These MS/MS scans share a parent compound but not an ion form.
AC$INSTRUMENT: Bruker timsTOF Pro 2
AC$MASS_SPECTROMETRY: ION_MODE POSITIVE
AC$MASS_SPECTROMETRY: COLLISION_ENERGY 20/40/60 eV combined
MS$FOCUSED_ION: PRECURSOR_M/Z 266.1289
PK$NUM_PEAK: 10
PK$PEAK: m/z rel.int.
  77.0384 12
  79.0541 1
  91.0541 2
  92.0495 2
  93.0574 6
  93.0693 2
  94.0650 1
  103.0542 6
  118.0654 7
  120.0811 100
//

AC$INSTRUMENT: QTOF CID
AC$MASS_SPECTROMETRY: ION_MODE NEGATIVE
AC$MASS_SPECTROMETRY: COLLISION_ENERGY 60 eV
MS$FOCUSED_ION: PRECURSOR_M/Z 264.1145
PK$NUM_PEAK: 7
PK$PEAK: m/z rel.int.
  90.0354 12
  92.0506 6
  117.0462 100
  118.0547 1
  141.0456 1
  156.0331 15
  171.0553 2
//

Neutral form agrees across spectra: 265.1216 from 266.1289 as [M+H]+, 265.1218 from 264.1145 as [M-H]-.
Q: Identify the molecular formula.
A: C16H15N3O
Q: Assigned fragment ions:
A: from the [M-H]- precursor, 156.0331 C9H4N2O-; 117.0462 C7H5N2-; 92.0506 C6H6N-; 90.0354 C6H4N-
Q: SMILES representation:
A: CC(Nc1ccccc1)C(=O)Nc1cccc(C#N)c1
Q: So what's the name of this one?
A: N-(3-cyanophenyl)-2-(phenylamino)propanamide
